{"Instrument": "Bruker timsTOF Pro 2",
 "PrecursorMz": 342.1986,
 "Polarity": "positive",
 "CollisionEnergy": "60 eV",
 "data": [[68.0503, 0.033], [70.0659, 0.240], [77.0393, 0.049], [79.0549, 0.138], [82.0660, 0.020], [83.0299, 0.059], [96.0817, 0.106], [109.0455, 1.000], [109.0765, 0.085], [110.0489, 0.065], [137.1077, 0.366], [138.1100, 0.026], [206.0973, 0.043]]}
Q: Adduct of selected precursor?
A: [M+H]+
Q: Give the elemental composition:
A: C20H24FN3O
Q: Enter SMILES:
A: Cc1nc2c(n1C1CCN(C(=O)Cc3ccc(F)cc3)C1)CCCC2
